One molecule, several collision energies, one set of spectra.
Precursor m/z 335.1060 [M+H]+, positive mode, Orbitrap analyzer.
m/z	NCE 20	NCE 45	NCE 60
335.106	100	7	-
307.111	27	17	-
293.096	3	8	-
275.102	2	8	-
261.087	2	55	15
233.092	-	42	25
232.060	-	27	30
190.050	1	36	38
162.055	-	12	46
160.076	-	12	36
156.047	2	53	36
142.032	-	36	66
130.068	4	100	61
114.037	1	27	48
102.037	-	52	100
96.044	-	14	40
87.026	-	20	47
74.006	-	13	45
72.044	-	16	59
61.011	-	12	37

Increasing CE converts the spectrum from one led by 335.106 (C16H19N2O4S+) to one led by 102.037 (C4H8NS+).
Formula	C16H18N2O4S
Smiles	O=C1C(N2CCSCC2)CC(=O)N1c1ccc(C(=O)OC)cc1
Name	methyl 4-(2,5-dioxo-3-thiomorpholin-4-ylpyrrolidin-1-yl)benzoate
